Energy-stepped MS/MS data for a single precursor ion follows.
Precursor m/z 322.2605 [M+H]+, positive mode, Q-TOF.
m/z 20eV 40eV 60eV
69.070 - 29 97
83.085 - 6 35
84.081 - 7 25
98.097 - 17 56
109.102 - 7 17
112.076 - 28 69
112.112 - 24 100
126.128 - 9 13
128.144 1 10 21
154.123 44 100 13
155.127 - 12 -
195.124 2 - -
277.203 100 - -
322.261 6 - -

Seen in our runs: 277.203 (C15H25N4O+) tops the low-energy scan, 112.112 (C7H14N+) tops the high-energy scan.
Main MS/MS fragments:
277.203 C15H25N4O+; 154.123 C9H16NO+; 128.144 C8H18N+; 126.128 C8H16N+; 112.112 C7H14N+; 112.076 C6H10NO+; 109.102 C8H13+; 98.097 C6H12N+
Predicted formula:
C17H31N5O
Elucidated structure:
CC(C)C1CCN(C(=O)NCC(c2cnn(C)c2)N(C)C)CC1
